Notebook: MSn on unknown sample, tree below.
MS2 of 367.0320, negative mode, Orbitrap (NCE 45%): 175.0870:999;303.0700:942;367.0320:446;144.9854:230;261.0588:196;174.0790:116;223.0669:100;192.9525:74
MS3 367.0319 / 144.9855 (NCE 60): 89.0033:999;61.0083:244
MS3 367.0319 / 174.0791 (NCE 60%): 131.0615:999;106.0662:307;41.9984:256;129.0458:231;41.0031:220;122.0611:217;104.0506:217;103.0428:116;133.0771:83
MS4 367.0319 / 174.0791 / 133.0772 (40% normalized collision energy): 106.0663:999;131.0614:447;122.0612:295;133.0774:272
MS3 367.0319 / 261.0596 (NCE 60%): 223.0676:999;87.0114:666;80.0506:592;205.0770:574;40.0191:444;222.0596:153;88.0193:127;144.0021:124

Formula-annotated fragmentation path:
C16H13ClFN2O3S-, minus C6H3ClFO2S gives C10H10N2O-, minus C2HO gives C8H9N2-
{"adduct": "[M-H]-", "formula": "C16H14ClFN2O3S", "smiles": "CC(=O)N1Cc2ccc(NS(=O)(=O)c3cc(F)cc(Cl)c3)cc2C1"}
